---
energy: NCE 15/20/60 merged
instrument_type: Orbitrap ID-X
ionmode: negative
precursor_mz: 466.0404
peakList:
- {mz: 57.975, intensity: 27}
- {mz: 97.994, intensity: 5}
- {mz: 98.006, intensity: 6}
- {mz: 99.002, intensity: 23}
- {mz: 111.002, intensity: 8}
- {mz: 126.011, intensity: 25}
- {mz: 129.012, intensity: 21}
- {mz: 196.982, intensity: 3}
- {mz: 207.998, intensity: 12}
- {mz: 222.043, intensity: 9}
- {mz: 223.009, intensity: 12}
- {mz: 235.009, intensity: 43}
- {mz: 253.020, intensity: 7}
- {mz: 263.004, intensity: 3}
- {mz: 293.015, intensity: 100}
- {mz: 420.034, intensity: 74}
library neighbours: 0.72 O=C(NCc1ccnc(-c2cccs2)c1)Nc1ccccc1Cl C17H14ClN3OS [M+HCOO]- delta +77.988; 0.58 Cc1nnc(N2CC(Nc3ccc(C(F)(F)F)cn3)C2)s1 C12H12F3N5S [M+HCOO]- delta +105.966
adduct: [M+HCOO]-
formula: C19H17Cl2N3O2S
rdbe: 12
smiles: O=C(CSc1ncc(CO)n1Cc1ccc(Cl)cc1)Nc1cccc(Cl)c1
